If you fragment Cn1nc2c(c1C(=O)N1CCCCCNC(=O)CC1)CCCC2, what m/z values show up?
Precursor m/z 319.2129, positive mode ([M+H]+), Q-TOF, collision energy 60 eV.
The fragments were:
peaks <- data.frame(mz = c(163.0873, 135.0557, 94.0658, 135.0921, 120.0687, 93.0451, 95.0605, 91.0544, 119.0609, 107.0611, 81.0573),
  h = c(100, 16, 10, 5, 5, 5, 4, 3, 3, 2, 2))
